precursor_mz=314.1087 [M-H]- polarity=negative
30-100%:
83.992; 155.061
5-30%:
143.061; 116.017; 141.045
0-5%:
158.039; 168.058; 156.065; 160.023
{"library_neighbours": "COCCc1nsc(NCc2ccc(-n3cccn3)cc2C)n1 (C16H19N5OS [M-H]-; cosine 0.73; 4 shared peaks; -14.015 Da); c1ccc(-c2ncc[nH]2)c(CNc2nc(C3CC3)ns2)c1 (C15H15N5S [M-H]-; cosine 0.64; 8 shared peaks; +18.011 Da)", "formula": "C15H17N5OS", "fragments": "158.039 C5H8N3OS-; 155.061 C10H7N2-; 143.061 C9H7N2-; 141.045 C9H5N2-; 83.992 C3H2NS-", "smiles": "COCCc1nsc(NCc2ccccc2-c2ncc[nH]2)n1", "instrument": "Bruker timsTOF Pro 2", "collision_energy": "60 eV", "ccs": "176.7"}
